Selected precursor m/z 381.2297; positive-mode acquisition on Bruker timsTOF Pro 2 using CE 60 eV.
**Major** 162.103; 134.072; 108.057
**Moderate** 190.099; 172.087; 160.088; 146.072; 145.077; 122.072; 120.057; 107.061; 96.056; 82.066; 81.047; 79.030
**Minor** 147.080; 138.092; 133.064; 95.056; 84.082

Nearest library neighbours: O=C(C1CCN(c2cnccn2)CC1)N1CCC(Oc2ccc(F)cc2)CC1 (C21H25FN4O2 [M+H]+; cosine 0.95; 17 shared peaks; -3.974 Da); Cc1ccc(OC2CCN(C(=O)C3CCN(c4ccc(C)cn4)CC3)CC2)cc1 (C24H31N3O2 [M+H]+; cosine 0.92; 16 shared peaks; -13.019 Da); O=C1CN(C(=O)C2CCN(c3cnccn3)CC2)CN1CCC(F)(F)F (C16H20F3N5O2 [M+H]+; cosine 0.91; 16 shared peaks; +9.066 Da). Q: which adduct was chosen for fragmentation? [M+H]+. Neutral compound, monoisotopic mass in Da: 380.2212. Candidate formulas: C12H29FN10OS (-1.7 ppm), C16H30F2N4O4 (-2.9 ppm), C22H28N4O2 (+3.1 ppm), C11H28N10O5 (-5.2 ppm); 41 CHNOPSFCl formulas within 10 ppm. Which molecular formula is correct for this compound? C22H28N4O2. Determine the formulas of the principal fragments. 172.087 C10H10N3+, 162.103 C9H12N3+, 160.088 C9H10N3+, 134.072 C7H8N3+, 122.072 C6H8N3+, 108.057 C5H6N3+, 81.047 C4H5N2+, 79.030 C4H3N2+. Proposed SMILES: O=C(C1CCN(c2cnccn2)CC1)N1CCC(Oc2ccc(C)cc2)CC1.
